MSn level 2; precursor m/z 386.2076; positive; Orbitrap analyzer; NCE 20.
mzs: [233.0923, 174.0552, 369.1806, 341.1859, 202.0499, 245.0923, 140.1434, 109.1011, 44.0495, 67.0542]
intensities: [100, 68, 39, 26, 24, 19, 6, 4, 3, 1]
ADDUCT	[M+H]+
FORMULA	C21H27N3O4
FRAGMENTS	369.1806 C21H25N2O4+; 341.1859 C20H25N2O3+; 245.0923 C13H13N2O3+; 233.0923 C12H13N2O3+; 202.0499 C11H8NO3+; 174.0552 C10H8NO2+; 140.1434 C9H18N+; 109.1011 C8H13+
NEUTRAL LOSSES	H3N (ammonia) to 369.1806; CH3NO (formamide (or NH3 + CO)) to 341.1859
SMILES	c1cc2c(cc1C)C(=O)N(CC(=O)N(CCC1CCCCC1)CC(N)=O)C2=O
